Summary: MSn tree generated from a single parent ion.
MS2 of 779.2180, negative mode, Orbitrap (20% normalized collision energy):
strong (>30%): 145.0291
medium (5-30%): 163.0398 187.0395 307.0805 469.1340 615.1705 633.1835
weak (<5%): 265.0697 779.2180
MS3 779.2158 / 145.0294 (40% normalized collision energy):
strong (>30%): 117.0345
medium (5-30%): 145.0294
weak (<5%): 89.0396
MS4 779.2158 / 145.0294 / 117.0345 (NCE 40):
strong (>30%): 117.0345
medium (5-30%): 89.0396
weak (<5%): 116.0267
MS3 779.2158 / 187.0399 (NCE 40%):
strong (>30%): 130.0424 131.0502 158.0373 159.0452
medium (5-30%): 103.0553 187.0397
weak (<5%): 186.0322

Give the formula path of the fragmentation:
C39H39O17-, minus C30H34O15 gives C9H5O2-, minus CO gives C8H5O-
C39H39O17-, minus C28H32O14 gives C11H7O3-
Adduct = [M-H]-
Formula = C39H40O17
Name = Myricadenin A
Smiles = O=C(C=Cc1ccc(O)cc1)OCC1OC(OC2(CO)OC(CO)C(OC(=O)C=Cc3ccc(O)cc3)C2O)C(OC(=O)C=Cc2ccc(O)cc2)C(O)C1O
